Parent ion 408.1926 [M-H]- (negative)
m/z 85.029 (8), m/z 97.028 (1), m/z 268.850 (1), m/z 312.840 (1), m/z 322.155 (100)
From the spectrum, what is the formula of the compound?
C23H27N3O4
Elucidated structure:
Cc1ccc(Cn2nc(CCCc3ccc(OC(C)(C)C(=O)O)cc3)[nH]c2=O)cc1
Which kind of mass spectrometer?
Orbitrap ID-X
Energy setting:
NCE 30
